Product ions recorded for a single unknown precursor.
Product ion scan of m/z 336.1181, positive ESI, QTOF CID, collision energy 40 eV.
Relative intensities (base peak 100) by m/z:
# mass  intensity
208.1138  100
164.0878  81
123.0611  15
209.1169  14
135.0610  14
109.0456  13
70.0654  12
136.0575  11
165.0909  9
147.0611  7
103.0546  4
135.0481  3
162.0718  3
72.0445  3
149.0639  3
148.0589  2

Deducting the [M+H]+ adduct from the precursor gives 336.1181 - 1.0073 = 335.1108 Da.
Taking C16H18FN3O2S from the 68 candidates at 10 ppm (+1.3 ppm error, RDBE 9).
The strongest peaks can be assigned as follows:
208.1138 C12H15FNO+, loss of C4H4N2OS
164.0878 C10H11FN+, loss of C6H8N2O2S
135.0610 C9H8F+, loss of C7H11N3O2S
123.0611 C8H8F+, loss of C8H11N3O2S
109.0456 C7H6F+, loss of C9H13N3O2S; fluorobenzyl
The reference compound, CC(C(=O)Nc1nccs1)N1CCOC(c2ccc(F)cc2)C1, has the formula C16H18FN3O2S.
